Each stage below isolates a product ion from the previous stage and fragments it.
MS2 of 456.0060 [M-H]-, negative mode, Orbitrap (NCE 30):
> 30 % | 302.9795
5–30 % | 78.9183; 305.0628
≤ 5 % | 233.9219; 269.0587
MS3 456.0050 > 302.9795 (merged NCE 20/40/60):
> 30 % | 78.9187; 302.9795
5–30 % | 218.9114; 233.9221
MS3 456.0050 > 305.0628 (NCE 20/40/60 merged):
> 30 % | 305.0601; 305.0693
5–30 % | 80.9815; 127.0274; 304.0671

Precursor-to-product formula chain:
C17H19BrN3O3S2- -(C7H7NOS)-> C10H12BrN2O2S-
Q: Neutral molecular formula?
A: C17H20BrN3O3S2
Q: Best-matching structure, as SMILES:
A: CC(NC(=O)N1CCN(S(=O)(=O)c2cccc(Br)c2)CC1)c1cccs1
